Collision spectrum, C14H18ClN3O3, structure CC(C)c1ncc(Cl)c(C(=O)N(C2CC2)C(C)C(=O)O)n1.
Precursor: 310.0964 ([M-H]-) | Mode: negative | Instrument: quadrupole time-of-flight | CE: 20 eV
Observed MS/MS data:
82.0662, 7 (C5H8N-)
154.0500, 2 (C7H8NO3-)
155.0382, 100 (C7H8ClN2-)
169.0538, 79
202.1352, 8 (C12H16N3-)
238.0761, 2 (C11H13ClN3O-)
238.1128, 5 (C12H17ClN3-)
266.1060, 8 (C13H17ClN3O-)
310.0954, 20 (C14H17ClN3O3-)
